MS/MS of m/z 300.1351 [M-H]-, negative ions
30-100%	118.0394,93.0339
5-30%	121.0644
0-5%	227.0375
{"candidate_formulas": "C16H19N3O3 (-0.9 ppm), C13H23ClF3NO (+1.2 ppm), C9H16FN9O2 (+4.2 ppm), C13H20FN3O4 (-4.7 ppm), C9H24FN5OS2 (+5.8 ppm); 30 CHNOPSFCl formulas within 10 ppm", "formula": "C16H19N3O3", "fragments": "121.0644 C8H9O-; 118.0394 C6H4N3-; 93.0339 C6H5O-", "smiles": "N#Cc1cccnc1N1CCC(C2CCC(C(=O)O)O2)CC1", "name": "(2R,5S)-5-[1-(3-cyanopyridin-2-yl)piperidin-4-yl]oxolane-2-carboxylic acid", "instrument": "Bruker timsTOF Pro 2", "collision_energy": "60 eV", "ccs": "201.9"}
